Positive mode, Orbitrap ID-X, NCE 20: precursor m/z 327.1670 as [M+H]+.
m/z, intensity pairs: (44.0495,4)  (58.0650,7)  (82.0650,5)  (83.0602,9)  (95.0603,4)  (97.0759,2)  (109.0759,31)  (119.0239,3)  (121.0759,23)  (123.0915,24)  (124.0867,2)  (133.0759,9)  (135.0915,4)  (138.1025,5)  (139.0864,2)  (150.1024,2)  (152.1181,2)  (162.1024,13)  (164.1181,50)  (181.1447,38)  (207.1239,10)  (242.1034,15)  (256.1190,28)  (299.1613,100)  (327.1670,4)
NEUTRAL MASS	326.1604
PRECURSOR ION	C15H19N8O+
FRAGMENTS	207.1239 C10H15N4O+, 181.1447 C9H17N4+, 164.1181 C9H14N3+, 162.1024 C9H12N3+, 133.0759 C8H9N2+, 123.0915 C7H11N2+, 121.0759 C7H9N2+, 109.0759 C6H9N2+
FORMULA	C15H18N8O
RDBE	11
GROUPS	amide, tertiary amine, pyridine, pyrrolidine, imidazole
SMILES	CN1CC(NC(=O)c2ccn3nnnc3c2)C(c2cncn2C)C1
